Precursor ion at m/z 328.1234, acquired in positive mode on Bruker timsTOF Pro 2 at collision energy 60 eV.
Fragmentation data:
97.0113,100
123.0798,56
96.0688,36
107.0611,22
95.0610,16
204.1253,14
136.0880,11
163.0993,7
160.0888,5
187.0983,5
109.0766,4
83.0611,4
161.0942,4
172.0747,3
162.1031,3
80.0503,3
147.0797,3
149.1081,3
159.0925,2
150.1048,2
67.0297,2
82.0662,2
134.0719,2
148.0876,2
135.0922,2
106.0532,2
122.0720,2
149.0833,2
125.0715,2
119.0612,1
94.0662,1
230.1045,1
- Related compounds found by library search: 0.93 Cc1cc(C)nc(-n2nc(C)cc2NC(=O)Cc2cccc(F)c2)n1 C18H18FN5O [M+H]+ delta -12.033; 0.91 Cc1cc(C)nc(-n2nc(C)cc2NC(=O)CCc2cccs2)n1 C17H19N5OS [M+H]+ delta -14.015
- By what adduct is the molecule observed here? [M+H]+
- Which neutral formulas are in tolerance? C11H21NO10 (-1.3 ppm), C10H16F3N5O4 (+2.1 ppm), C16H17N5OS (+2.3 ppm), C13H15F2N5O3 (+5.6 ppm), C9H18FN5O7 (-8.9 ppm); 50 CHNOPSFCl formulas within 10 ppm
- Best-fit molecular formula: C16H17N5OS
- Structural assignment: Cc1cc(C)nc(-n2nc(C)cc2NC(=O)Cc2cccs2)n1
